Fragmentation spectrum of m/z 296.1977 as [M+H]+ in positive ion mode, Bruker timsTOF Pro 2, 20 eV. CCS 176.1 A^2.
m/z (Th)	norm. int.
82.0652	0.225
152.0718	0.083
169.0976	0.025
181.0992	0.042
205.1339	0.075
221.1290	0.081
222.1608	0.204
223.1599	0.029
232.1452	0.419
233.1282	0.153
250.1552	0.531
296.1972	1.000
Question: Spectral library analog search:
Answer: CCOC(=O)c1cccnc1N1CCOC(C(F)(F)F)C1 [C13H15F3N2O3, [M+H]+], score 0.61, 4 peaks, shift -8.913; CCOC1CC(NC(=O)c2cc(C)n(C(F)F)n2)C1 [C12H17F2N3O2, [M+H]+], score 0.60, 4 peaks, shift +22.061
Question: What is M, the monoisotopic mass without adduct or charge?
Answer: 295.1896
Question: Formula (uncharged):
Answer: C15H25N3O3
Question: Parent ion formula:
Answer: C15H26N3O3+
Question: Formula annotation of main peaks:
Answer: 250.1552 C13H20N3O2+, 233.1282 C13H17N2O2+, 232.1452 C13H18N3O+, 222.1608 C12H20N3O+, 82.0652 C5H8N+
Question: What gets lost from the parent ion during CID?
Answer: C2H6O (ethanol) to 250.1552
Question: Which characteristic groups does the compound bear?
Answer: amide, primary amine, pyrrolidine
Question: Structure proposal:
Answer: CCOC1CN(C(=O)c2coc(C(C)(C)C)n2)CC1CN
